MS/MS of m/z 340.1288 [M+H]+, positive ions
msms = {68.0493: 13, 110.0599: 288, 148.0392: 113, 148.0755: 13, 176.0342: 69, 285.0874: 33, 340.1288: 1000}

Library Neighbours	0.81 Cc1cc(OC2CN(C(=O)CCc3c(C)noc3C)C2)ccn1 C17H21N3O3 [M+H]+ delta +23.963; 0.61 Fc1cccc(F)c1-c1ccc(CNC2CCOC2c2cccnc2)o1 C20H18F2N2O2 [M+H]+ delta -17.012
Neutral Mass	339.1219
Candidate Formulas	C18H17N3O4 (-1.1 ppm), C13H18ClN7O2 (+1.4 ppm), C9H16F3N9S (+4.1 ppm); 31 CHNOPSFCl formulas within 5 ppm
Formula	C18H17N3O4
Groups	amide; benzene ring; pyridine
Smiles	Cc1cc(OC2CN(C(=O)Cn3c(=O)oc4ccccc43)C2)ccn1
Instrument	Orbitrap ID-X
Collision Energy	20% (normalized)
